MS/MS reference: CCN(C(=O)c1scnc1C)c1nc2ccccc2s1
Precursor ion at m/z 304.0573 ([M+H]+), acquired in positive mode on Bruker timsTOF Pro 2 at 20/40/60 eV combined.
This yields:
- HIGH: 126.002 [C5H4NOS+]	179.064 [C9H11N2S+]	277.047	304.058 [C14H14N3OS2+]
- MID: 70.995	98.007 [C4H4NS+]	151.033 [C7H7N2S+]	249.015
Ion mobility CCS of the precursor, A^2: 166.3
